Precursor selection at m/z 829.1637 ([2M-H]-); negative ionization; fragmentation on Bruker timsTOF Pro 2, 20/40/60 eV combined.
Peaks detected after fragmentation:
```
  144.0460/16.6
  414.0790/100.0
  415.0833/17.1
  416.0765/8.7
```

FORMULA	C21H19Cl2N3O2
SMILES	O=C(NC1CCCN(c2ccc(Cl)cc2Cl)C1)c1cc2ccccc2c(=O)[nH]1
